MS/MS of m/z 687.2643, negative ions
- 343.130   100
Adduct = [2M-H]-
Formula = C18H20N2O5
Precursor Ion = C36H39N4O10-
Fragments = 343.130 C18H19N2O5-
Rdbe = 10
Instrument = Bruker timsTOF Pro 2
Collision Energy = 40 eV
